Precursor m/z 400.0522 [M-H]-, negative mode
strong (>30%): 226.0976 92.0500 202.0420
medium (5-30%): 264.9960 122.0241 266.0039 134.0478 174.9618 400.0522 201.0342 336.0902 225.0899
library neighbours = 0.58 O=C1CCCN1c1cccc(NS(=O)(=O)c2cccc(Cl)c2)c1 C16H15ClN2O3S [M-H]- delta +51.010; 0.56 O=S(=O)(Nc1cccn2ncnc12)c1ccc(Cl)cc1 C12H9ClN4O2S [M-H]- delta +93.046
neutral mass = 401.0601
candidate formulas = C9H22ClFN3O7PS (+1.5 ppm), C19H16ClN3O3S (-1.5 ppm), C12H16ClN9OS2 (-3.2 ppm), C12H15N7O5S2 (+4.7 ppm); 105 CHNOPSFCl formulas within 5 ppm
formula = C19H16ClN3O3S
fragments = 266.0039 C12H9ClNO2S-; 226.0976 C13H12N3O-; 92.0500 C6H6N-
smiles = O=C(NCc1ccccn1)c1ccc(NS(=O)(=O)c2cccc(Cl)c2)cc1
instrument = Orbitrap ID-X
collision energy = NCE 60
